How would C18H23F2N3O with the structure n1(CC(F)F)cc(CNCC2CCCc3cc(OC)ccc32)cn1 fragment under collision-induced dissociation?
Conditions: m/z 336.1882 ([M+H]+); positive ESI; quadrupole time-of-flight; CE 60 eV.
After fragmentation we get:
81.0449 (7, C4H5N2+), 91.0547 (6, C7H7+), 92.0310 (6), 93.0450 (15, C5H5N2+), 94.0528 (23, C5H6N2+), 98.0399 (5, C5H5FN+), 105.0449 (8, C6H5N2+), 121.0650 (7, C8H9O+), 125.0513 (7, C6H6FN2+), 129.0701 (4, C10H9+), 131.0496 (7, C9H7O+), 145.0576 (100, C6H7F2N2+), 146.0671 (16), 147.0796 (5, C10H11O+), 160.0884 (9), 175.1123 (4, C12H15O+)
Collision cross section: 179.5
